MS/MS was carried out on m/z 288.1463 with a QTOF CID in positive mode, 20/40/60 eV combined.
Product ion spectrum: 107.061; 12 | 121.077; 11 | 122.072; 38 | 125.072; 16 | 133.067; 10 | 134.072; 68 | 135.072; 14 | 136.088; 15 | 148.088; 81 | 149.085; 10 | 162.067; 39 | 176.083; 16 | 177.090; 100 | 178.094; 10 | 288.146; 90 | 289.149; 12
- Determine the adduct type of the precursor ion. [M+H]+
- MolecularFormula: C14H17N5O2
- functional_groups: pyrazole
- Any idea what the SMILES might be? CCn1cc(OCc2cc(-c3cnn(C)c3C)no2)cn1
- Any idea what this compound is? 3-(1,5-dimethyl-1H-pyrazol-4-yl)-5-{[(1-ethyl-1H-pyrazol-4-yl)oxy]methyl}-1,2-oxazole
